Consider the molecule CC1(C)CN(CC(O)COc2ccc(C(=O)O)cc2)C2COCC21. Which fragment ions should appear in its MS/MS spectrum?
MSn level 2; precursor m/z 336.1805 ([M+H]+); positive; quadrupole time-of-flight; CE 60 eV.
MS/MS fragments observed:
TALL [> 30 %]: [154.124,124.113,108.082,110.097,136.113,122.097,121.029,96.081,77.039]
MEDIUM [5–30 %]: [105.070,79.055,94.066,182.155,82.065,140.107,166.123,69.034,84.081,91.055]
CCS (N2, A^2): 182.3
